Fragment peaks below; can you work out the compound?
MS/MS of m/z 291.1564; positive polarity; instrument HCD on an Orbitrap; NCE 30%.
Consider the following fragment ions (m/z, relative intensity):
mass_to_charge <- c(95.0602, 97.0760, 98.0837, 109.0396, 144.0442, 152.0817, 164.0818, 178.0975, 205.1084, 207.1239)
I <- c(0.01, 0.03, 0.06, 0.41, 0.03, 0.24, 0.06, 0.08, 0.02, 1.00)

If [M+H]+ is correct, the neutral compound is 291.1564 - 1.0073 = 290.1491 Da.
12 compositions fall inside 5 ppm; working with C13H18N6O2 (0.0 ppm; RDBE 8).
Consistent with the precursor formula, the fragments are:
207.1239 C10H15N4O+, loss of C3H4N2O
178.0975 C9H12N3O+, loss of C4H7N3O
164.0818 C8H10N3O+, loss of C5H9N3O
152.0817 C7H10N3O+, loss of C6H9N3O
109.0396 C5H5N2O+, loss of C8H14N4O
98.0837 C5H10N2+, loss of C8H9N4O2
These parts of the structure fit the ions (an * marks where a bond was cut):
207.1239 *CN1CCN(C(=O)c2ccnn2C)CC1
178.0975 *CCN(CC*)C(=O)c1ccnn1C
109.0396 *C(=O)c1ccnn1C
98.0837 *CN1CCN(*)CC1
Solution: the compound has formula C13H18N6O2 and SMILES Cc1nc(CN2CCN(C(=O)c3ccnn3C)CC2)no1.
